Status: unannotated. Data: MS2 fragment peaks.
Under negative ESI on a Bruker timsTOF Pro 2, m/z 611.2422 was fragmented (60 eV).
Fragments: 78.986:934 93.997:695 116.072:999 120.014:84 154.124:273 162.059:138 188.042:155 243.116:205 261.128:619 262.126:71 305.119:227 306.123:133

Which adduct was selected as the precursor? [2M-H]-
Monoisotopic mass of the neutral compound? 306.1249
What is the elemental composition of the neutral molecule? C12H22N2O5S
Which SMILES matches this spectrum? CC(C)N(CC(=O)O)C(=O)C1CCN(S(C)(=O)=O)CC1
